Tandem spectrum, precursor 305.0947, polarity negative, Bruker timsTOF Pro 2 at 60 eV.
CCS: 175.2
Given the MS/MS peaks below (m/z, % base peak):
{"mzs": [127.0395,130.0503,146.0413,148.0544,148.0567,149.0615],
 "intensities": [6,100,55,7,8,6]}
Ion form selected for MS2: [M-H]-. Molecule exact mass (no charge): 306.1016. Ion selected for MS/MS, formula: C15H14FN2O4-. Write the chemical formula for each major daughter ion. 148.0567 C9H7FN-, 146.0413 C9H5FN-, 130.0503 C5H8NO3-. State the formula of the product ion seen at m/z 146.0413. C9H5FN-. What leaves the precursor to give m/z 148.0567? C6H7NO4. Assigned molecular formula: C15H15FN2O4. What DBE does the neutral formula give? 9. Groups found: carboxylic acid; amide; benzene ring; indole; aryl fluoride. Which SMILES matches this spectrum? O=C(Cc1c[nH]c2cc(F)ccc12)NC1(C(=O)O)CCOC1. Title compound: 3-[2-(6-fluoro-1H-indol-3-yl)acetamido]oxolane-3-carboxylic acid.
